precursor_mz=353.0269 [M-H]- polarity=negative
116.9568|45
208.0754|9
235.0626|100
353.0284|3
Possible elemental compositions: C17H11ClN4OS (-0.1 ppm), C8H12F5N4O2PS (+0.9 ppm), C12H8F2N6O3S (-1.4 ppm), C14H6N6O6 (-2.0 ppm); 76 CHNOPSFCl formulas within 5 ppm
Write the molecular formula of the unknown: C17H11ClN4OS
Tentative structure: O=C(Nc1ccc(-c2nc3ccncc3[nH]2)cc1)c1cc(Cl)cs1
Instrument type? Orbitrap ID-X
CE: NCE 45
